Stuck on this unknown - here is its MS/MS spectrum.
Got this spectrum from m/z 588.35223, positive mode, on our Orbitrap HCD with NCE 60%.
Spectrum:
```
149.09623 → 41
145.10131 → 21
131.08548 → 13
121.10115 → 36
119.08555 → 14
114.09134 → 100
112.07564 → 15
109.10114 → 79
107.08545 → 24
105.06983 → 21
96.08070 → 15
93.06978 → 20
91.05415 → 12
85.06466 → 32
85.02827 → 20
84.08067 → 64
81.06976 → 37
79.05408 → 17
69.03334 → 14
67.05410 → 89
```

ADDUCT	[M+H]+
FORMULA	C33H49NO8
CLASS	Lipids and lipid-like molecules / Steroids and steroid derivatives
SMILES	C1(OC2CCC3(C)C(=CCC4C5CCC6(OC7CC(C)CNC7C6C)C(C)=C5C(=O)C43)C2)OC(CO)C(O)C(O)C1O
NAME	Pseudojervine
